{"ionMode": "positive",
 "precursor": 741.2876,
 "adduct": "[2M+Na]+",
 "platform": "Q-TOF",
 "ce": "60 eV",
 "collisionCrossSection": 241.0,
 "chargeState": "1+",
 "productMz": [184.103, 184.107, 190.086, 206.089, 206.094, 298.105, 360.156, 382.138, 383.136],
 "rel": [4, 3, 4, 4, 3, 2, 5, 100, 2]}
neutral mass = 359.1481
formula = C18H21N3O5
smiles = COC1CC(c2nc(C)no2)N(C(=O)CCc2cccc3c2OCO3)C1
